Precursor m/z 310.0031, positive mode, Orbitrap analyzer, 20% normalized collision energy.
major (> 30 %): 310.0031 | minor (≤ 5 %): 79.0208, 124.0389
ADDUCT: [M+H]+
NEUTRAL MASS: 308.9959
FORMULA: C14H9Cl2NO3
RDBE: 10
SMILES: O=C(COC(=O)c1ccncc1)c1ccc(Cl)c(Cl)c1
